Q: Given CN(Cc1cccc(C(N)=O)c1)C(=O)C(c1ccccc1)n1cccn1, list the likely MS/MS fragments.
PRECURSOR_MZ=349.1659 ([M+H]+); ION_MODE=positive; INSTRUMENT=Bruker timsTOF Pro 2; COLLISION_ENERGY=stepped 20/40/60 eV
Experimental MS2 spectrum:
above 30% of base peak: m/z 134.060	163.087	281.129
5-30%: m/z 79.055	91.054	106.065	120.081	132.081	165.070	167.085	210.092	238.087	238.123	253.134	264.102	349.167
